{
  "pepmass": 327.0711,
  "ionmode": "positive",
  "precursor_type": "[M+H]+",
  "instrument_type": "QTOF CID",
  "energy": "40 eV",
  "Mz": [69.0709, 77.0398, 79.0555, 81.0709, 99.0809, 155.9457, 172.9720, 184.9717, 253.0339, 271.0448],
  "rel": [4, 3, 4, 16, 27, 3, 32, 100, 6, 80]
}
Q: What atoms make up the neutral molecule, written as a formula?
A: C14H19BrN2O2
Q: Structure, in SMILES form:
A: CCC(=O)N(CC1CCOCC1)c1ccc(Br)cn1
